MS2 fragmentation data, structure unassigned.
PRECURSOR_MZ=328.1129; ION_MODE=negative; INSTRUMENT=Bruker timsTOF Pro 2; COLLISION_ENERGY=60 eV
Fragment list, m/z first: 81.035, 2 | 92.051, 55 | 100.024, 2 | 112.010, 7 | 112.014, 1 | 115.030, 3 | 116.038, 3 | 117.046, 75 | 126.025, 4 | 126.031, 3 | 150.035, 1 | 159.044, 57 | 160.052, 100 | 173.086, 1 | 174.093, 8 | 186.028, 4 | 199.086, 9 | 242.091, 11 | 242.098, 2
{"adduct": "[M-H]-", "precursor_ion": "C17H18N3O2S-", "formula": "C17H19N3O2S", "smiles": "Cc1nc(NC(=O)c2ccc(NC(=O)C3CC3C)cc2)sc1C"}
